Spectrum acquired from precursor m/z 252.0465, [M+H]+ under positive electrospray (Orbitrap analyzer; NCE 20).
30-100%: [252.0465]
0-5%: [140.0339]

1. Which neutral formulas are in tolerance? C12H7F2NO3 (-0.7 ppm), C8H6FN7S (+1.1 ppm), C7H8ClF2N5O (+2.7 ppm), C6H8F2N5O2P (+3.4 ppm); 13 CHNOPSFCl formulas within 5 ppm
2. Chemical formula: C12H7F2NO3
3. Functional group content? carboxylic acid, benzene ring, pyridine, aryl fluoride
4. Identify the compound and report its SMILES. c1cc(F)cc(F)c1Oc1cc(C(=O)O)ccn1
